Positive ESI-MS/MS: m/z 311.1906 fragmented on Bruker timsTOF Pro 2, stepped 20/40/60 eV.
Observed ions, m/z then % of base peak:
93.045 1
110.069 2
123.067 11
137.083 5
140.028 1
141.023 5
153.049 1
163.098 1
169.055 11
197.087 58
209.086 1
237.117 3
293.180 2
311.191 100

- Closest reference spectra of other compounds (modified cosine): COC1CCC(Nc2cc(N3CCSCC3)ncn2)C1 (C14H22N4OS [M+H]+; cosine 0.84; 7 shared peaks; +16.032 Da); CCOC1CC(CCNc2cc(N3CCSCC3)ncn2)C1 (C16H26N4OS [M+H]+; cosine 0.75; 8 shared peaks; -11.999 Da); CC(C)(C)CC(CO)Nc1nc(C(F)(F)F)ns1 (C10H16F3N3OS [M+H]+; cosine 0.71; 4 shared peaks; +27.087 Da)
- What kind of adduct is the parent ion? [M+H]+
- Monoisotopic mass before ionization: 310.1827
- Possible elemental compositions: C15H26N4OS (+1.9 ppm), C13H31N2O2PS (-3.4 ppm), C19H28ClF (-9.8 ppm); 20 CHNOPSFCl formulas within 10 ppm
- What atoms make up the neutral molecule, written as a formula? C15H26N4OS
- Fragment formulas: 197.087 C8H13N4S+, 169.055 C6H9N4S+, 123.067 C5H7N4+
- Structure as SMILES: CC(C)(C)CC(CO)Nc1cc(N2CCSCC2)ncn1
- Substance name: 4,4-dimethyl-2-{[6-(thiomorpholin-4-yl)pyrimidin-4-yl]amino}pentan-1-ol
